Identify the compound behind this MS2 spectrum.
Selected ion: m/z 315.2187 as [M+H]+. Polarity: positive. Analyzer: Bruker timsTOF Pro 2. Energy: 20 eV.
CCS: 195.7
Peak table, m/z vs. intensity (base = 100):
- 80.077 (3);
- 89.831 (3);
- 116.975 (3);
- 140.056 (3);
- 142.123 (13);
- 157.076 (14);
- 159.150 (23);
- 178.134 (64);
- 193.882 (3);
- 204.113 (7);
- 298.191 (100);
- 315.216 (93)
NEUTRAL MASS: 314.2107
PRECURSOR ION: C18H27N4O+
FRAGMENTS: 298.191 C18H24N3O+, 178.134 C10H16N3+, 157.076 C10H9N2+
NEUTRAL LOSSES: H3N (ammonia) to 298.191
FORMULA: C18H26N4O
RDBE: 8
GROUPS: amide; primary amine; aniline nitrogen; pyridine
SMILES: CN(C)c1nccc2c1CN(C(=O)C1CC3CC(N)C3C1)CC2
